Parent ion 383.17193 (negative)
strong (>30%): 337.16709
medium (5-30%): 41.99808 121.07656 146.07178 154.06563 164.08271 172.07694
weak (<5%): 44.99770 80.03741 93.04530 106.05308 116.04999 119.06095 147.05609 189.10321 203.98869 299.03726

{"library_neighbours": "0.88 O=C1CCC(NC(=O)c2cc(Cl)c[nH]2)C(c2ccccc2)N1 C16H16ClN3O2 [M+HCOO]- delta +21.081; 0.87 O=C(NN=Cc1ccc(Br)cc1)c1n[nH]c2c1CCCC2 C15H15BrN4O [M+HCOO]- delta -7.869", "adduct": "[M+HCOO]-", "candidate_formulas": "C15H27FO7 (-1.0 ppm), C19H22N4O2 (-1.6 ppm), C10H24FN8O2P (-2.0 ppm), C11H24ClFN8O (-2.5 ppm), C12H22N10S (-3.7 ppm); 20 CHNOPSFCl formulas within 5 ppm", "formula": "C19H22N4O2", "fragments": "337.16709 C19H21N4O2-, 164.08271 C8H10N3O-, 41.99808 CNO-", "diagnostic_ions": "41.99808 = cyanate", "smiles": "O=C(NC(CO)Cc1c[nH]c2ccccc12)C1CCc2nccn2C1", "instrument": "Orbitrap ID-X, MSn scans merged into one pseudo-MS2", "collision_energy": "NCE 15/20/40/60 merged"}
